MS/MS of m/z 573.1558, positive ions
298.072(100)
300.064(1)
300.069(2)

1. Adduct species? [2M+Na]+
2. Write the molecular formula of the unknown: C11H17NO5S
3. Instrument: Bruker timsTOF Pro 2
4. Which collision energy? 40 eV
5. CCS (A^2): 233.4
